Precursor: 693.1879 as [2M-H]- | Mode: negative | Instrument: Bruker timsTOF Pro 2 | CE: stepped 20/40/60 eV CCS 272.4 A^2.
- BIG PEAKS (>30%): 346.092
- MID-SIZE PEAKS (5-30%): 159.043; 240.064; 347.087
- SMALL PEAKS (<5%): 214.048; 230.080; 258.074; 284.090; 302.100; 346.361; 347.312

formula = C15H16F3NO5
fragments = 240.064 C12H9F3NO-, 230.080 C11H11F3NO-, 159.043 C8H6F3-
smiles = O=C(O)CN(Cc1ccc(C(F)(F)F)cc1)C(=O)C1COCCO1
name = 2-[1-(1,4-dioxan-2-yl)-N-{[4-(trifluoromethyl)phenyl]methyl}formamido]acetic acid
